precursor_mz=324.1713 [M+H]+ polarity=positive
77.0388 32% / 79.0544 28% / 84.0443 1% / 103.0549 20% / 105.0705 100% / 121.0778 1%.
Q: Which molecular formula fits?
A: C19H21N3O2
Q: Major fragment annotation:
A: 105.0705 C8H9+; 103.0549 C8H7+; 79.0544 C6H7+; 77.0388 C6H5+
Q: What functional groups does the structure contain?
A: amide, lactam, aniline nitrogen, benzene ring
Q: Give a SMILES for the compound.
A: c1cccc(NCc2ccccc2C)c1NC(=O)C1CCC(=O)N1
Q: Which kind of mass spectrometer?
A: Bruker timsTOF Pro 2
Q: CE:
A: 60 eV
Q: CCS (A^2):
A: 177.2
